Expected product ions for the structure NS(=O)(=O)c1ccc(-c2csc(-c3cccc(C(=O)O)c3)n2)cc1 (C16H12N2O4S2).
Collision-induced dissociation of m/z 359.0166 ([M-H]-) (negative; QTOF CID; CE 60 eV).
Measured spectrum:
strong (>30%): 79.9823 [H2NO2S-] 149.0077 235.0465 251.0413
medium (5-30%): 134.0067 159.0141
weak (<5%): 117.0354 131.0395 148.0080 299.0148
